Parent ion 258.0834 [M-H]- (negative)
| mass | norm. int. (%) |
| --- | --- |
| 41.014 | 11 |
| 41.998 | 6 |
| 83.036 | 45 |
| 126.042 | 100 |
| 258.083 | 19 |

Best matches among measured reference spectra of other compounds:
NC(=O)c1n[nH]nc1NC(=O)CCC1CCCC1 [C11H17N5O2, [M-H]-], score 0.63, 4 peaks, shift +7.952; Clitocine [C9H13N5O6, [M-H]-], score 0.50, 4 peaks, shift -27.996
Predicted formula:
C8H13N5O5
Top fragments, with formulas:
126.042 C3H4N5O-; 83.036 C2H3N4-; 41.998 CNO-
Notes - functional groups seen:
alcohol
Can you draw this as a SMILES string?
Nc1nc(N)n(C2OC(CO)C(O)C2O)c(=O)n1
What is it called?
6-Amino-5-azacytidine
Instrument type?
Orbitrap ID-X
Energy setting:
merged NCE 20/30/60
